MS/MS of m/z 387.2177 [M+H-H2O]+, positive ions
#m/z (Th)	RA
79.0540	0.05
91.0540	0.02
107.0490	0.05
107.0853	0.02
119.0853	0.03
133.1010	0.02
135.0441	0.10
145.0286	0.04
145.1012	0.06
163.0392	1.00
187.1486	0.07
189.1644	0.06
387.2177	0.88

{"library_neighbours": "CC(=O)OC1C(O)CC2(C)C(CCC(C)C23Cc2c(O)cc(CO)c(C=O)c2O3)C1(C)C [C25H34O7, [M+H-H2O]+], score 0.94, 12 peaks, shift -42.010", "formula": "C23H32O6", "class": "Lipids and lipid-like molecules > Fatty Acyls > Fatty acid esters", "np_class": "Terpenoids; Sesquiterpenoids; Drimane sesquiterpenoids", "smiles": "CC=CC=CC=CC(=O)OC1C=C(CO)C(O)(C(=O)O)C2(C)CCCC(C)(C)C12", "name": "Ustusoic acid A", "reported_from": "Aspergillus ustus", "instrument": "Orbitrap ID-X", "collision_energy": "merged NCE 20/45/60"}
